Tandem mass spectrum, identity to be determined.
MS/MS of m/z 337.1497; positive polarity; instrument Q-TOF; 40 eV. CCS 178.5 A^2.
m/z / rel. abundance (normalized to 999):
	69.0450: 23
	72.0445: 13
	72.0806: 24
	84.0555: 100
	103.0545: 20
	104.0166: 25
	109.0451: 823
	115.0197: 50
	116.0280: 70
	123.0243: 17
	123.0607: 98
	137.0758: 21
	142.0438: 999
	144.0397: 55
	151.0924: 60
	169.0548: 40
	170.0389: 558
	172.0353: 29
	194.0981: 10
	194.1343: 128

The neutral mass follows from [M+H]+ as 337.1497 - 1.0073 = 336.1424 Da.
Elemental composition C16H21FN4OS (+1.2 ppm, RDBE 8), picked from 52 formulas within 10 ppm.
Proposed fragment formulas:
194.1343 C12H17FN+, loss of C4H5N3OS
170.0389 C6H8N3OS+, loss of C10H14FN
142.0438 C5H8N3S+, loss of C11H14FNO
109.0451 C7H6F+, loss of C9H16N4OS; fluorobenzyl
84.0555 C3H6N3+, loss of C13H16FNOS
Assign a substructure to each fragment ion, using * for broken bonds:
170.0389 *C(=O)C(C)Sc1nncn1C
142.0438 *C(C)Sc1nncn1C
84.0555 *c1nncn1C
Note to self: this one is CC(Sc1nncn1C)C(=O)NCC(C)(C)c1ccccc1F, C16H21FN4OS.
